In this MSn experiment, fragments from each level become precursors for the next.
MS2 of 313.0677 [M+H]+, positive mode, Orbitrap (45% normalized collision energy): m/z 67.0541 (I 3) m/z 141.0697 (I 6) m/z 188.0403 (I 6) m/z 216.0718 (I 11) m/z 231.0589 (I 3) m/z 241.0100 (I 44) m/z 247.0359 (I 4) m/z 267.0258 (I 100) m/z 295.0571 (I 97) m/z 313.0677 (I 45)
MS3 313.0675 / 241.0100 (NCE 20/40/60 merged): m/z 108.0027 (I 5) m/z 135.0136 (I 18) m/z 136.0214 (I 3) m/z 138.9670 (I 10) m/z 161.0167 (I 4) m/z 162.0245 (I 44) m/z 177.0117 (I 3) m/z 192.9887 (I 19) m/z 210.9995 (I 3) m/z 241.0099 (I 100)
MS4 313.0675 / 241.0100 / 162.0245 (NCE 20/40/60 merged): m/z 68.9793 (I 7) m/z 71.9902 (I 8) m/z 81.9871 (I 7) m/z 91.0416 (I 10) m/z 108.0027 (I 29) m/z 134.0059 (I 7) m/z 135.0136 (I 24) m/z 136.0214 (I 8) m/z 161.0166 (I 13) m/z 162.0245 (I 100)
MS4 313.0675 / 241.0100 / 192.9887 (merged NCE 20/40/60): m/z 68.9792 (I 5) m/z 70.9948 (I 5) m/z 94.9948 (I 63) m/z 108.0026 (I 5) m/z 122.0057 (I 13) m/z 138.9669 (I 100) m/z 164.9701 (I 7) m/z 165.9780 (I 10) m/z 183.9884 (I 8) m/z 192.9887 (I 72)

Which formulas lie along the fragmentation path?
C13H17N2O3S2+, minus C4H8O gives C9H9N2O2S2+, minus CH3O2S gives C8H6N2S+
C13H17N2O3S2+, minus C4H8O gives C9H9N2O2S2+, minus CH4O2 gives C8H5N2S2+
Which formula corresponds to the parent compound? C13H16N2O3S2
Propose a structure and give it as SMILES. CS(=O)(=O)c1cccc2sc(N3CCCC(O)C3)nc12
